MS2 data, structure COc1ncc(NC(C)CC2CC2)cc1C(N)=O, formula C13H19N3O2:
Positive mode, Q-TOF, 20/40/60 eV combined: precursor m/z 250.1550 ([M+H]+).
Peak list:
Product m/z  abundance    label
--------------------------------------
78.0344      8            C5H4N+
80.0499      14           C5H6N+
92.0497      12           C6H6N+
93.0451      23           C5H5N2+
95.0605      7            C5H7N2+
105.0451     10           C6H5N2+
108.0320     16           C5H4N2O+
119.0608     31           C7H7N2+
121.0398     14           C6H5N2O+
134.0480     6            C7H6N2O+
135.0558     35           C7H7N2O+
151.0506     56           C7H7N2O2+
163.0506     34           C8H7N2O2+
168.0769     21           C7H10N3O2+
177.0661     21           C9H9N2O2+
180.0772     39           C8H10N3O2+
194.0930     91           C9H12N3O2+
208.1080     18           C10H14N3O2+
233.1286     72           C13H17N2O2+
250.1554     100          C13H20N3O2+
CCS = 162.6
